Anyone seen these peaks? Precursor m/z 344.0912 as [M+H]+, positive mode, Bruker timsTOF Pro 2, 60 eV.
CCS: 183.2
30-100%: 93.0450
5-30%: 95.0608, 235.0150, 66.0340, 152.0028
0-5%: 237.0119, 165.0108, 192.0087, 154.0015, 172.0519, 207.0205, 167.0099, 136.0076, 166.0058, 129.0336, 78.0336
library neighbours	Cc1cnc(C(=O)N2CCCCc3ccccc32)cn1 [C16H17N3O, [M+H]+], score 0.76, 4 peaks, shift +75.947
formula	C16H14ClN5O2
fragments	235.0150 C10H6ClN3O2+; 95.0608 C5H7N2+; 93.0450 C5H5N2+
smiles	COc1ccc(Cl)cc1-c1cc(NC(=O)c2ccnc(C)n2)[nH]n1
